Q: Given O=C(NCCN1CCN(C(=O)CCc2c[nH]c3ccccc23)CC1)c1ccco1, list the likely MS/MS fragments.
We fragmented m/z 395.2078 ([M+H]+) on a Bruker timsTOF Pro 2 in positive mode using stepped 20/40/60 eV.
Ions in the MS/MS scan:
395.208 100 C22H27N4O3+
138.056 69 C7H8NO2+
130.066 33 C9H8N+
95.013 29 C5H3O2+
224.140 16 C11H18N3O2+
CCS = 192.8
